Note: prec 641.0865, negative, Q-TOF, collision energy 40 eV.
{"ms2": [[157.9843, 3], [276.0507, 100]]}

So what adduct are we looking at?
[2M-H]-
What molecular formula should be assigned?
C15H12FNO4S
Proposed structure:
O=C(O)c1ccc(S(=O)(=O)N2CCc3ccccc32)cc1F
